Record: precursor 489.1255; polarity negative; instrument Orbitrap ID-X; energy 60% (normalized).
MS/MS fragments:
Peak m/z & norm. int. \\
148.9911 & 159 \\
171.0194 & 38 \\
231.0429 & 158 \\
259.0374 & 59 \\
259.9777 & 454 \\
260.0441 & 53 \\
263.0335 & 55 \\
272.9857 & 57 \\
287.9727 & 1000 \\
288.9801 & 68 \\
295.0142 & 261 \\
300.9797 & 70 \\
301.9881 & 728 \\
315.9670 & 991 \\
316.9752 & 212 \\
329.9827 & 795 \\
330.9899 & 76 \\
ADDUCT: [M-H]-
NEUTRAL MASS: 490.1339
CANDIDATE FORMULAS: C21H21F2N6O4P (-0.4 ppm), C24H25Cl2FN4O2 (-2.2 ppm), C14H27F4N2O10P (-2.4 ppm), C25H19F5N2O3 (+2.4 ppm), C12H28Cl2F3N8O3P (-4.8 ppm); 224 CHNOPSFCl formulas within 5 ppm
FORMULA: C24H25Cl2FN4O2
PRECURSOR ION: C24H24Cl2FN4O2-
FRAGMENTS: 330.9899 C15H7Cl2N3O2-; 329.9827 C15H6Cl2N3O2-; 316.9752 C14H5Cl2N3O2-; 315.9670 C14H4Cl2N3O2-; 301.9881 C14H6Cl2N3O-
SMILES: COc1cc2c(Nc3ccc(Cl)c(Cl)c3F)ncnc2cc1OCC1CC2CN(C)CC2C1
NAME: Tesevatinib
